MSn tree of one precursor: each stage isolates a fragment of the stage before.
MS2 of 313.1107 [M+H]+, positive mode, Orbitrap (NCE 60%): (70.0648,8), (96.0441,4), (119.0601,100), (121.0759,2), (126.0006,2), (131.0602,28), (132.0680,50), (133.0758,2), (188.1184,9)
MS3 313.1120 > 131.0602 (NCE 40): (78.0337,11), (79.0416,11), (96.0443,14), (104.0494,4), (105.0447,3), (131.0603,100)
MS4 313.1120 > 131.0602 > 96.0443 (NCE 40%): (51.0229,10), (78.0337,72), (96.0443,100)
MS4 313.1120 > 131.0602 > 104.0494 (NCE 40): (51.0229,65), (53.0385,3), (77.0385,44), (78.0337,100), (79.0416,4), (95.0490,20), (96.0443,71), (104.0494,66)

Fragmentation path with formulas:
C16H17N4OS+ -(C8H10N2OS)-> C8H7N2+ -(CHN)-> C7H6N+
- Neutral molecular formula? C16H16N4OS
- Structural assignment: c1csc(NC(=O)N(Cc2cnc3ccccn23)C2CC2)c1
